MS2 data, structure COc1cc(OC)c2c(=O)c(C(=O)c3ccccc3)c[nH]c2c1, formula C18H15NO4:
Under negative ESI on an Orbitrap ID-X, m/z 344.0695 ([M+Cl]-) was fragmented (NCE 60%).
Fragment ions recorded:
186.0189, int 8 <C10H4NO3->
188.0348, int 13 <C10H6NO3->
235.0638, int 9 <C15H9NO2->
250.0506, int 22 <C15H8NO3->
262.0512, int 14 <C16H8NO3->
263.0587, int 19 <C16H9NO3->
264.0665, int 100 <C16H10NO3->
277.0381, int 8 <C16H7NO4->
278.0461, int 15 <C16H8NO4->
292.0616, int 64 <C17H10NO4->
293.0696, int 39 <C17H11NO4->
308.0911, int 7
